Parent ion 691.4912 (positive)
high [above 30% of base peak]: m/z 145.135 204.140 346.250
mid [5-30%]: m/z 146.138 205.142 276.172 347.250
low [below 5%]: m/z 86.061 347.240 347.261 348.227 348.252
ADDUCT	[2M+H]+
FORMULA	C20H31N3O2
FRAGMENTS	346.250 C20H32N3O2+, 276.172 C15H22N3O2+, 204.140 C13H18NO+, 86.061 C4H8NO+
SMILES	CC(=O)NC1CCCN(C(=O)c2cccc(NC(C)C(C)C)c2C)C1
INSTRUMENT	Bruker timsTOF Pro 2
COLLISION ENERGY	40 eV
CCS	275.9
